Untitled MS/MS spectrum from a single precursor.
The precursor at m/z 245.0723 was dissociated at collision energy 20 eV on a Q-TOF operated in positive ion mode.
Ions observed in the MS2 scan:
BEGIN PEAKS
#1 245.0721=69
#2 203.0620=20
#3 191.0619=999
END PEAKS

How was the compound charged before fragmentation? [M+H-NH3]+
Provide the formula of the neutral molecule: C13H12FN3O2
Report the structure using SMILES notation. NC(=O)CCn1nc(-c2ccc(F)cc2)ccc1=O
